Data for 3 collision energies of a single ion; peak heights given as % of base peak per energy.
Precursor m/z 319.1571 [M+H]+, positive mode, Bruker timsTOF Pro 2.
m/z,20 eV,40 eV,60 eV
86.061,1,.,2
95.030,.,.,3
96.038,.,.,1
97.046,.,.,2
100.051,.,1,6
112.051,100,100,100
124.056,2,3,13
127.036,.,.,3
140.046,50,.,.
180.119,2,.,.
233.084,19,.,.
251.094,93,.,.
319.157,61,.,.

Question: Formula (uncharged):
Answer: C16H19FN4O2
Question: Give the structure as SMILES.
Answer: Cn1cnn(CC(=O)N(c2ccc(F)cc2)C2CCCC2)c1=O
